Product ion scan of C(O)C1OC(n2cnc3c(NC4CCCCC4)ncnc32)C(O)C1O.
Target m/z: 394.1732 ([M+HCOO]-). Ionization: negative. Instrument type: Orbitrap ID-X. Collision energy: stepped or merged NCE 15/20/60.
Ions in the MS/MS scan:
**HIGH [>30%]** 44.9977,216.1249
**MID [5-30%]** 348.1669,394.1729
**LOW [<5%]** 133.0388
